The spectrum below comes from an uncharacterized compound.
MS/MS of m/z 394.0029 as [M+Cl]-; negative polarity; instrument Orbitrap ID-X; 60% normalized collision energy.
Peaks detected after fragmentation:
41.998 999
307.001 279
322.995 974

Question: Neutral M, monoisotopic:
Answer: 359.0336
Question: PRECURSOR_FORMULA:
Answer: C16H10Cl2F4NO2-
Question: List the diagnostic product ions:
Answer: 41.998 = cyanate
Question: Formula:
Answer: C16H10ClF4NO2
Question: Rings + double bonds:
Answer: 10
Question: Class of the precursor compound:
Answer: Organoheterocyclic compounds > Indoles and derivatives > Indolines
Question: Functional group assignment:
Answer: lactam; methoxy; benzene ring; trifluoromethyl; aryl chloride
Question: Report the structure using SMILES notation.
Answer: COc1ccc(Cl)cc1C1(F)C(=O)Nc2cc(C(F)(F)F)ccc21
Question: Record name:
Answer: Flindokalner
